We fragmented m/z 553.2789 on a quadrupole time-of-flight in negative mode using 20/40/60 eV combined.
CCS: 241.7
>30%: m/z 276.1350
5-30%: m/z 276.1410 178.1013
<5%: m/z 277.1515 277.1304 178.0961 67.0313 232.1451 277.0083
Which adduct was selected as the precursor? [2M-H]-. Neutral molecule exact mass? 277.1426. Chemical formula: C14H19N3O3. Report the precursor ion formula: C28H37N6O6-. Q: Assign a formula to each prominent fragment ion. 276.1350 C14H18N3O3-; 67.0313 C3H3N2-. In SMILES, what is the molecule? C(=O)(NC1CC(C(=O)O)C1)c1ccnn1C1CCCC1.
